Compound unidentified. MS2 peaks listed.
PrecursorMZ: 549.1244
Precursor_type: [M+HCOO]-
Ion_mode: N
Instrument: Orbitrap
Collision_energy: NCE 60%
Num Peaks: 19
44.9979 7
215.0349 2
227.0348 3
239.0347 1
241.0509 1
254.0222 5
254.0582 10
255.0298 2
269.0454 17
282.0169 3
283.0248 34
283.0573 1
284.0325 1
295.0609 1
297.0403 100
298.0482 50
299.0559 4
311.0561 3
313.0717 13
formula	C24H24O12
groups	ester; phenol; alcohol; methoxy; glycoside; benzene ring
name	Comanthosid A
smiles	COC(=O)C1OC(Oc2cc3oc(-c4ccc(OC)cc4)cc(=O)c3c(O)c2OC)C(O)C(O)C1O
